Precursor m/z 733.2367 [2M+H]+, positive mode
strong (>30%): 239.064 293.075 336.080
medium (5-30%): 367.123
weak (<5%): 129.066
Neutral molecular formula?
C19H18N4O2S
Note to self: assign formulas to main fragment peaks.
336.080 C18H14N3O2S+, 293.075 C17H13N2OS+, 239.064 C14H11N2S+, 129.066 C5H9N2O2+
Candidate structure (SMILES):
CNC(=O)NC(=O)CCSc1nnc(-c2ccccc2)c2ccccc12
Instrument:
Bruker timsTOF Pro 2
Collision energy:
40 eV
Collision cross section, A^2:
258.6
